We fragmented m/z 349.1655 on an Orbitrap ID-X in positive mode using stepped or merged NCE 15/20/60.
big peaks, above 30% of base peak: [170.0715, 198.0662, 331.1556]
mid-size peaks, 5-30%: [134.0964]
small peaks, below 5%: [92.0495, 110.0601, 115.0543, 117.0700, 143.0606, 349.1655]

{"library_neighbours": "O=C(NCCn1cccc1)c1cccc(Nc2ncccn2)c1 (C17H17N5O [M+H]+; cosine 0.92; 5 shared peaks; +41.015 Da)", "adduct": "[M+H]+", "candidate_formulas": "C14H27F3O4S (0.0 ppm), C20H20N4O2 (-1.2 ppm), C17H29FO2S2 (-3.1 ppm), C9H22F2N6O6 (+3.8 ppm), C16H29Cl2F3 (-4.6 ppm); 31 CHNOPSFCl formulas within 5 ppm", "formula": "C20H20N4O2", "groups": "amide, alcohol, aniline nitrogen, benzene ring, pyrimidine", "smiles": "c1cc(Nc2ncccn2)ccc1C(=O)NC(C)C(O)c1ccccc1"}
